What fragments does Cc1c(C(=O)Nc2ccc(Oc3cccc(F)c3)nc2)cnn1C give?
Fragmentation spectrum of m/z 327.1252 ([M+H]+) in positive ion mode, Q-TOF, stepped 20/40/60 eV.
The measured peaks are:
• 93.045 -> I=5 C5H5N2+
• 119.024 -> I=4 C6H3N2O+
• 123.056 -> I=66 C6H7N2O+
• 160.087 -> I=2
• 205.078 -> I=28 C11H10FN2O+
• 206.073 -> I=7
• 215.093 -> I=4
• 231.057 -> I=15 C12H8FN2O2+
• 327.126 -> I=100 C17H16FN4O2+
